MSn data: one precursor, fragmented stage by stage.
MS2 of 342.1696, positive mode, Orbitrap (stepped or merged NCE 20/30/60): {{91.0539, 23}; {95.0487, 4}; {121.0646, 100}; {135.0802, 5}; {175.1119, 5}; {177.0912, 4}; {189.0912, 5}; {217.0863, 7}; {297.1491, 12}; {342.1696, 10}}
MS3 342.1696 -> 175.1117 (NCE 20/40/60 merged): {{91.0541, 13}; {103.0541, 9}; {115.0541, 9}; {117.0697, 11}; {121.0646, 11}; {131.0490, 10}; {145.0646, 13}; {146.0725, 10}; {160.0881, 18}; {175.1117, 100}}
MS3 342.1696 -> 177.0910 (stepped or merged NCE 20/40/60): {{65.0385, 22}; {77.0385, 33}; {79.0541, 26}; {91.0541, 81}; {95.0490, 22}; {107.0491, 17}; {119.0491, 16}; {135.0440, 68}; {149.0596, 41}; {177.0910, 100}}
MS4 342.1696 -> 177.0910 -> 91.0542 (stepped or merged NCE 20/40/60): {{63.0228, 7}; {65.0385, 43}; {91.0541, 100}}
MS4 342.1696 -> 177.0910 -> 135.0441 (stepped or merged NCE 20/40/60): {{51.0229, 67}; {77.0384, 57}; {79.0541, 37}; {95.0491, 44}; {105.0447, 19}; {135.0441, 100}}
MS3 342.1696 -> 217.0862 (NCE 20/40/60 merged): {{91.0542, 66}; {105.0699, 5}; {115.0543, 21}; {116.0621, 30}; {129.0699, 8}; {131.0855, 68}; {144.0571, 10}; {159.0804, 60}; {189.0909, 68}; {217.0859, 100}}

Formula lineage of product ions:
C20H24NO4+ -(C9H11NO2)-> C11H13O2+ -(C4H6O2)-> C7H7+
C20H24NO4+ -(C9H11NO2)-> C11H13O2+ -(C3H6)-> C8H7O2+
C20H24NO4+ -(C7H11NO)-> C13H13O3+
{"adduct": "[M+H]+", "formula": "C20H23NO4", "smiles": "COc1cccc(CNC(=O)COc2cccc3c2OC(C)(C)C3)c1"}
